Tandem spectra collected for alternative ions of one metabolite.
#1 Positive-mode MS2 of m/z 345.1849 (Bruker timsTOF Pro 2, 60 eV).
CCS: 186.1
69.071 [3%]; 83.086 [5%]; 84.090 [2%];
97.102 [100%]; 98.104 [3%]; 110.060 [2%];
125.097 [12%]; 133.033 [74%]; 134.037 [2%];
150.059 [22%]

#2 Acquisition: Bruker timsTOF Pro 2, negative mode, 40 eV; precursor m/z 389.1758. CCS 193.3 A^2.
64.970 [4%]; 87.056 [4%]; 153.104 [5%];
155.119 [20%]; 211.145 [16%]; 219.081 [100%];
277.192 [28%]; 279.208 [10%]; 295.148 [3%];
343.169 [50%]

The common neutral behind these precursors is 344.1776 from 345.1849 as [M+H]+, 344.1776 from 389.1758 as [M+HCOO]-.
{"formula": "C16H28N2O4S", "fragments": "from the [M+HCOO]- precursor, 343.169 C16H27N2O4S-; 277.192 C16H25N2O2-; 219.081 C8H15N2O3S-; 211.145 C11H19N2O2-; 155.119 C8H15N2O-", "smiles": "CC(NC(=O)CC1CCCCC1)C(=O)NCC1CCS(=O)(=O)C1"}
